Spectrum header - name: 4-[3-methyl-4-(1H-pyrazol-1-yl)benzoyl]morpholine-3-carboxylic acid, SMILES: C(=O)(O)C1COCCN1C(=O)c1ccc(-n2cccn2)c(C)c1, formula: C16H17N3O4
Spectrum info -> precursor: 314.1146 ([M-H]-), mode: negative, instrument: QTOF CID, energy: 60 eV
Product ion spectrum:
0-5%: 115.042 [C8H5N-] | 5-30%: 67.030 [C3H3N2-] 130.066 [C9H8N-] | 30-100%: 156.069 [C10H8N2-] 157.077 [C10H9N2-]
CCS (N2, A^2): 181.0
